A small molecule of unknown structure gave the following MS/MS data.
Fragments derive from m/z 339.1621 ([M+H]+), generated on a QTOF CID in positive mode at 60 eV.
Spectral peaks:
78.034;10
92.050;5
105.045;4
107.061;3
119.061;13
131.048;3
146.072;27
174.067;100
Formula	C19H19FN4O
Smiles	Cc1cc(C)n2ncc(C(=O)N3CCCC3c3ccc(F)cc3)c2n1
Name	1-{5,7-dimethylpyrazolo[1,5-a]pyrimidine-3-carbonyl}-2-(4-fluorophenyl)pyrrolidine
